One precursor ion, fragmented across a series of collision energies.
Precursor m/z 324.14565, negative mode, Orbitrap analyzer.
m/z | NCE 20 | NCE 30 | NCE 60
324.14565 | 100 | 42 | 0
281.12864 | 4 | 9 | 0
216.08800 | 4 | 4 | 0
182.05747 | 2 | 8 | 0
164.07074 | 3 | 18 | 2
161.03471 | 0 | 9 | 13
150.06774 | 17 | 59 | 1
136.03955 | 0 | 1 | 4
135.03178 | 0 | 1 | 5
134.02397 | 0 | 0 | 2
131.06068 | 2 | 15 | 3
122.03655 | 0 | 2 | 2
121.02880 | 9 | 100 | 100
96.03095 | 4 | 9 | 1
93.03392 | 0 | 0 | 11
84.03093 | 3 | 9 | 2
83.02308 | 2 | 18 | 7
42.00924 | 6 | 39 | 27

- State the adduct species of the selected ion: [M-H]-
- Main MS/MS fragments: 164.07074 C9H10NO2-; 83.02308 CHN5-
- Based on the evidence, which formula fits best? C17H19N5O2
- Proposed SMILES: CCOc1cccc(CNc2nn[nH]n2)c1OCc1ccccc1
